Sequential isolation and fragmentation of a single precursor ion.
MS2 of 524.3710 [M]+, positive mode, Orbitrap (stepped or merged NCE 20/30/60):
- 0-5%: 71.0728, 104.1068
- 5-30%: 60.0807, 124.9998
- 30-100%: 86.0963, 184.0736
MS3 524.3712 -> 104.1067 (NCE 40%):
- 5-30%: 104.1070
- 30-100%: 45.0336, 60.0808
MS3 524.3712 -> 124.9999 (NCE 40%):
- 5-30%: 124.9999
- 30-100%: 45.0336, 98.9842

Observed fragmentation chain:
C26H55NO7P+ -(C21H41O6P)-> C5H14NO+
C26H55NO7P+ -(C24H49NO3)-> C2H6O4P+
Proposed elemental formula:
C26H55NO7P+
State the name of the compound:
Platelet activating factor
Elucidated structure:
CCCCCCCCCCCCCCCCOCC(COP(=O)(O)OCC[N+](C)(C)C)OC(C)=O
